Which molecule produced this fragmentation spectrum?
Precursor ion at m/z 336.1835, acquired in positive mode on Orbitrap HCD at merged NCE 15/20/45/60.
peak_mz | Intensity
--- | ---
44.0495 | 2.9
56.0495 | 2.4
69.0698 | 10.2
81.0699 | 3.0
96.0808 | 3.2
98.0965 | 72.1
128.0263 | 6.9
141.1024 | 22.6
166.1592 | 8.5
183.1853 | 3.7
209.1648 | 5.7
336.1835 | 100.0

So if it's [M+H]+, the molecule itself is 336.1835 - 1.0073 = 335.1762 Da.
Formula: C18H26ClN3O, -0.6 ppm, RDBE 7 (one of 13 candidates at 5 ppm).
Explained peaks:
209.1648 C12H21N2O+, loss of C6H6ClN
183.1853 C11H23N2+, loss of C7H4ClNO
166.1592 C11H20N+, loss of C7H7ClN2O
141.1024 C7H13N2O+, loss of C11H14ClN
128.0263 C6H7ClN+, loss of C12H20N2O
98.0965 C6H12N+, loss of C12H15ClN2O
69.0698 C5H9+, loss of C13H18ClN3O
Structure: O=C(NCC1CCN(C2CCCC2)CC1)Nc1ccccc1Cl (C18H26ClN3O).
